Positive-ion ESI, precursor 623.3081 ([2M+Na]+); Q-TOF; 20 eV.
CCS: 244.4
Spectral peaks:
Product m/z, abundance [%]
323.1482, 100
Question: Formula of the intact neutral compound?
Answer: C16H20N4O2
Question: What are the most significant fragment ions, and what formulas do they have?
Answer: 323.1482 C16H20N4NaO2+
